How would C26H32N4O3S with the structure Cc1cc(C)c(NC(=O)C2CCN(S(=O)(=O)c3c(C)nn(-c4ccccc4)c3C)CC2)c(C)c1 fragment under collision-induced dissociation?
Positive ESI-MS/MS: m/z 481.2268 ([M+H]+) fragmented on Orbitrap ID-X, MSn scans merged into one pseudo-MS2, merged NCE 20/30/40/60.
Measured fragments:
+++ >30%: 235.0536 [C11H11N2O2S+]; 118.0650 [C8H8N+]; 346.1217 [C17H20N3O3S+]; 77.0385 [C6H5+]; 318.1270 [C16H20N3O2S+]; 309.1268 [C15H21N2O3S+]; 82.0650 [C5H8N+]; 481.2262 [C26H33N4O3S+]
++ 5-30%: 106.0651; 95.0491 [C6H7O+]; 173.1074 [C11H13N2+]; 171.0916 [C11H11N2+]; 51.0229 [C4H3+]; 229.1701 [C15H21N2+]; 134.0963 [C9H12N+]; 105.0446 [C6H5N2+]; 117.0572 [C8H7N+]
+ <5%: 128.0620; 264.0800 [C12H14N3O2S+]; 79.0541 [C6H7+]
